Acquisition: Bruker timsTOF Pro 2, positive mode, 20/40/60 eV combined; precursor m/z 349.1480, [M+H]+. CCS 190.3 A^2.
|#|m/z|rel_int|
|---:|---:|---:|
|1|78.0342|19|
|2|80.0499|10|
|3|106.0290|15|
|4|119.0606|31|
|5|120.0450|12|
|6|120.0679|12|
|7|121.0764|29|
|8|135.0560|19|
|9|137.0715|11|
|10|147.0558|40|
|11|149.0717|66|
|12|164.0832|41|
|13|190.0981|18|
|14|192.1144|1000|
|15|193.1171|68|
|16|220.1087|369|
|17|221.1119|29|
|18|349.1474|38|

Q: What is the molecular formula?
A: C17H18F2N4O2
Q: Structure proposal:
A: CCNC(=O)c1ccc(N(C)CC(=O)Nc2cc(F)cc(F)c2)nc1
